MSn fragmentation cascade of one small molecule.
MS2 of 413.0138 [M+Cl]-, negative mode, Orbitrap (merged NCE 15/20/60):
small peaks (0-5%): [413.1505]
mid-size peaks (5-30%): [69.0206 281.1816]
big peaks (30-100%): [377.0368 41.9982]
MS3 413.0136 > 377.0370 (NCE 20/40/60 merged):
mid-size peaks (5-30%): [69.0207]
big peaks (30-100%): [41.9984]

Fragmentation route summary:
C14H15BrClN6O2- -(ClH)-> C14H14BrN6O2-
{"formula": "C14H15BrN6O2", "smiles": "CC(C)C(Oc1ccc(Br)cc1)c1noc(Cn2cnnn2)n1"}
